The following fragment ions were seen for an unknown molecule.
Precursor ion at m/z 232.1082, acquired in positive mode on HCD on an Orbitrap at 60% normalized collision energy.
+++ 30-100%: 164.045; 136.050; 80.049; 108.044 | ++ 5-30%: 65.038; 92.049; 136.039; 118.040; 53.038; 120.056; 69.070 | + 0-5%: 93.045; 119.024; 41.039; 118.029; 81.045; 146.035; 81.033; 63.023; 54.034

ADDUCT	[M+H]+
FORMULA	C12H13N3O2
SMILES	O=C(O)c1cnc2c(cnn2C2CCCC2)c1
NAME	1-cyclopentyl-1H-pyrazolo[3,4-b]pyridine-5-carboxylic acid
